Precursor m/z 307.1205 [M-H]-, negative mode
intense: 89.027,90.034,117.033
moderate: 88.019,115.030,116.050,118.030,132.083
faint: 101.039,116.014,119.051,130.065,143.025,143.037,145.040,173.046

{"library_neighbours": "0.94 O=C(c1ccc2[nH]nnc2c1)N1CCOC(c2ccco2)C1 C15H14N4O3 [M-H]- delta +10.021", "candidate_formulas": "C17H16N4O2 (+1.5 ppm), C10H13FN10O (+6.5 ppm), C10H21FN6S2 (+8.0 ppm); 35 CHNOPSFCl formulas within 10 ppm", "formula": "C17H16N4O2", "fragments": "132.083 C9H10N-, 117.033 C8H5O-, 116.050 C8H6N-", "smiles": "O=C(c1ccc2[nH]nnc2c1)N1CCOC(c2ccccc2)C1", "instrument": "Bruker timsTOF Pro 2", "collision_energy": "60 eV", "ccs": "179.5"}
